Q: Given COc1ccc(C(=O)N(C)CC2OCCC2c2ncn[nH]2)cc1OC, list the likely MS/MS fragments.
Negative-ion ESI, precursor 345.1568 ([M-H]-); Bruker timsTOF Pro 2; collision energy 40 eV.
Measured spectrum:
# over 30%
120.056 / 122.037 / 137.061 / 178.050 / 179.058 / 194.083 / 330.135
# 5 to 30%
107.014 / 108.021 / 108.056 / 122.072 / 135.067 / 136.016 / 150.032 / 164.035 / 165.042 / 189.043 / 190.051 / 299.115 / 329.126
